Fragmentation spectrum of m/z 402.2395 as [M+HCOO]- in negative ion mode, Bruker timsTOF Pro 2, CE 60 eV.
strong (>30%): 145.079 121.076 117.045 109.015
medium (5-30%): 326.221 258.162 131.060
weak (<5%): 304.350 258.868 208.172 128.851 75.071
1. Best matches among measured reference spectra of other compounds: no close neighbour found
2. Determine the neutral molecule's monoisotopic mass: 357.2416
3. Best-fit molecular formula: C21H31N3O2
4. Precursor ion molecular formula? C22H32N3O4-
5. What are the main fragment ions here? 145.079 C9H9N2-, 121.076 C7H9N2-, 117.045 C7H5N2-
6. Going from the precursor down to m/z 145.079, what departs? C13H23NO4
7. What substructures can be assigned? amide; alcohol; aniline nitrogen; benzene ring; piperidine
8. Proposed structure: O=C(CNc1ccccc1N1CCC(CO)CC1)NC(C1CC1)C1CC1
